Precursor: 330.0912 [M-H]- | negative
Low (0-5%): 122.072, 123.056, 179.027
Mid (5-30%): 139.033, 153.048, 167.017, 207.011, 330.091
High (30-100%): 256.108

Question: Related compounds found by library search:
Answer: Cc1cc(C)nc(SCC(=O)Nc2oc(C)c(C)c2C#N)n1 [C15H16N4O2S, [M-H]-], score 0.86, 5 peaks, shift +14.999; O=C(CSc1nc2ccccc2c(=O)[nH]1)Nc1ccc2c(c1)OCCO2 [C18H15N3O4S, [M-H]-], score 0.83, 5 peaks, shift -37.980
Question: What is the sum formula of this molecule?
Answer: C16H17N3O3S
Question: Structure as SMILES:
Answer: COC(=O)c1cccc(NC(=O)CSc2cc(C)nc(C)n2)c1
Question: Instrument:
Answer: Orbitrap ID-X
Question: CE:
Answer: NCE 20
